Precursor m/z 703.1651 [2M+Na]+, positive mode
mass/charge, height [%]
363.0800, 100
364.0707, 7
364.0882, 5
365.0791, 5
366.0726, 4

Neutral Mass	340.0893
Formula	C15H17FN2O4S
Instrument	Bruker timsTOF Pro 2
Collision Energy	20 eV
Ccs	259.9
